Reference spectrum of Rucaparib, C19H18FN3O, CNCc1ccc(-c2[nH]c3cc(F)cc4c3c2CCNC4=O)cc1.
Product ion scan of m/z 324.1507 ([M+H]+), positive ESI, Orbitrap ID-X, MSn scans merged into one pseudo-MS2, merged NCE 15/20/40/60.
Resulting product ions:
mz,intensity,formula
189.070,3,
207.060,6,C15H8F+
209.076,3,
214.065,3,C16H8N+
216.081,2,C16H10N+
221.063,15,C15H8FN+
234.071,22,C16H9FN+
235.079,41,C16H10FN+
236.087,66,C16H11FN+
248.087,5,C17H11FN+
264.082,39,C17H11FNO+
293.108,100,C18H14FN2O+
